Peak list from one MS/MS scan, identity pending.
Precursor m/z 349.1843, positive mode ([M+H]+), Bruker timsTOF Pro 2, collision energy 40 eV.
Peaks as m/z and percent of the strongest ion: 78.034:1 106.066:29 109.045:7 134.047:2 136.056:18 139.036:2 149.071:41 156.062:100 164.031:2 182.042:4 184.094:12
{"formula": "C18H22F2N4O", "name": "3-[2-(2,6-difluorophenyl)-2-(dimethylamino)ethyl]-1-[1-(pyridin-3-yl)ethyl]urea", "smiles": "CC(NC(=O)NCC(c1c(F)cccc1F)N(C)C)c1cccnc1"}
